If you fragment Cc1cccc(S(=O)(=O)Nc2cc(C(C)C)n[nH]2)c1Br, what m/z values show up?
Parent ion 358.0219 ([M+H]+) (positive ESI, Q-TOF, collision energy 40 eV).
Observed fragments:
- big peaks (> 30 %): 110.072, 124.087, 125.095
- mid-size peaks (5–30 %): 80.049, 81.057, 198.103, 213.126, 216.932
- small peaks (≤ 5 %): 77.039, 94.065, 145.077, 168.965, 171.080, 200.118, 215.143, 234.942
Collision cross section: 171.7
